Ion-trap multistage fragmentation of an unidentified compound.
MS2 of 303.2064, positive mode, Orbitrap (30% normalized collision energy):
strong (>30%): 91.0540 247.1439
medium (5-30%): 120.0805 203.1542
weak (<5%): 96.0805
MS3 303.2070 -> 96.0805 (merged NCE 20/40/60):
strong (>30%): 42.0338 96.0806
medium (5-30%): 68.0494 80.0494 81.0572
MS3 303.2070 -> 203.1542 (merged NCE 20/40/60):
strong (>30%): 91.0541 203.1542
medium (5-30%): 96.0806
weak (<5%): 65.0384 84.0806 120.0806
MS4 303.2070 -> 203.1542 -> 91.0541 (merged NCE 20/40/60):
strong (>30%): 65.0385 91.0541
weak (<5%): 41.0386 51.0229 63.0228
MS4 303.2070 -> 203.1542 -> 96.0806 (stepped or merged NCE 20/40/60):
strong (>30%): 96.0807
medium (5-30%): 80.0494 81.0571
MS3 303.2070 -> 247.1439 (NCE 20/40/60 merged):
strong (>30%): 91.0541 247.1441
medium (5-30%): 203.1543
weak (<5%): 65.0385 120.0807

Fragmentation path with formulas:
C18H27N2O2+ -(C12H17NO2)-> C6H10N+
C18H27N2O2+ -(C5H8O2)-> C13H19N2+ -(C6H12N2)-> C7H7+
C18H27N2O2+ -(C5H8O2)-> C13H19N2+ -(C7H9N)-> C6H10N+
C18H27N2O2+ -(C4H8)-> C14H19N2O2+
What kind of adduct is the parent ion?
[M+H]+
What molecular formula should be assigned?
C18H26N2O2
Candidate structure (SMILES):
CC(C)(C)OC(=O)N1CCC2(CN(Cc3ccccc3)C2)C1
